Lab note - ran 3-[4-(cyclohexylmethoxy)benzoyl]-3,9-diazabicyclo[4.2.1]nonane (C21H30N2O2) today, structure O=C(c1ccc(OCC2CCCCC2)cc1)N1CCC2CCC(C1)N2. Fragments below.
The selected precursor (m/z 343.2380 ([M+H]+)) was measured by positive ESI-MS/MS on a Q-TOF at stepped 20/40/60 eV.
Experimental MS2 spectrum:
m/e,INTENSITY
93.034,12
97.101,3
121.029,100
217.123,30
343.239,51
